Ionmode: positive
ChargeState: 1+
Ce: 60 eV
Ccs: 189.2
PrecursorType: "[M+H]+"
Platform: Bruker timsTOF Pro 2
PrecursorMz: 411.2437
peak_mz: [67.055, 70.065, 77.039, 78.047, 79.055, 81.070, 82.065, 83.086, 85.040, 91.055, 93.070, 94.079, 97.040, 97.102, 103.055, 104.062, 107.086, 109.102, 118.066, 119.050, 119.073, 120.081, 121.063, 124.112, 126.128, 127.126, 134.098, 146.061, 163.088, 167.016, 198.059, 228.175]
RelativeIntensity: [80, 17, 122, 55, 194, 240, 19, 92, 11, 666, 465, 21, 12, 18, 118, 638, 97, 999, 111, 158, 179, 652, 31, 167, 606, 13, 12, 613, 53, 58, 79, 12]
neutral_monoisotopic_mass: 410.2352. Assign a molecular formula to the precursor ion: C20H35N4O3S+. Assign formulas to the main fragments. 120.081 C8H10N+; 109.102 C8H13+; 91.055 C7H7+. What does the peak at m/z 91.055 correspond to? C7H7+. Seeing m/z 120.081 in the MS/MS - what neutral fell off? C12H25N3O3S. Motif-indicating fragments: 91.055 = benzyl/tropylium. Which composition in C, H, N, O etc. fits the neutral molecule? C20H34N4O3S. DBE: 6. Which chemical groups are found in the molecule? tertiary amine; sulfonamide; urea; benzene ring. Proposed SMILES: CNS(=O)(=O)Cc1ccc(CNC(=O)NCC2(N(C)C)CCCCCC2)cc1. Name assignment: 1-{[1-(dimethylamino)cycloheptyl]methyl}-3-({4-[(methylsulfamoyl)methyl]phenyl}methyl)urea.
